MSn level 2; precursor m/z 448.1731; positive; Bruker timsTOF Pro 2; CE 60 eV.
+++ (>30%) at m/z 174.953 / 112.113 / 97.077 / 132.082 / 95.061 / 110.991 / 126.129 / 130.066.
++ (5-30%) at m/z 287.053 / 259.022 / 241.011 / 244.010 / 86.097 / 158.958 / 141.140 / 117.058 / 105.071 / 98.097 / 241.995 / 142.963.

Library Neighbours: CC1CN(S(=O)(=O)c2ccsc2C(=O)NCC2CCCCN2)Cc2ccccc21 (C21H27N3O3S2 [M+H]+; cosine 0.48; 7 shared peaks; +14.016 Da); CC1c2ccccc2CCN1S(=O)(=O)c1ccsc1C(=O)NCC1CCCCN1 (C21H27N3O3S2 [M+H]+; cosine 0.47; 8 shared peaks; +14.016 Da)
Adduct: [M+H]+
Neutral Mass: 447.1650
Formula: C22H29N3O3S2
Fragments: 174.953 C5H3O3S2+; 132.082 C9H10N+; 126.129 C8H16N+; 112.113 C7H14N+; 110.991 C5H3OS+
Groups: amide, tertiary amine, sulfonamide, benzene ring, pyrrolidine, thiophene
Smiles: CCN(CC)C1CCN(C(=O)c2sccc2S(=O)(=O)N2CCc3ccccc3C2)C1
